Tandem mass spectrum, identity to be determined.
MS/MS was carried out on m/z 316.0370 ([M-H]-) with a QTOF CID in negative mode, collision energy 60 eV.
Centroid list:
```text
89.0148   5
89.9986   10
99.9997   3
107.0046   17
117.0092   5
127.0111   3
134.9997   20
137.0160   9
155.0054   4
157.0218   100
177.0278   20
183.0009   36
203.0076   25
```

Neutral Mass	317.0446
Precursor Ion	C12H9F3N3O2S-
Fragments	203.0076 C7H2F3N2O2-, 183.0009 C7HF2N2O2-, 177.0278 C6H4F3N2O-, 157.0218 C6H3F2N2O-, 89.9986 C5NO-
Formula	C12H10F3N3O2S
Rdbe	8
Groups	urea, pyridine, thiophene, trifluoromethyl
Smiles	O=C(NCc1ccsc1)Nc1cc(C(F)(F)F)c[nH]c1=O
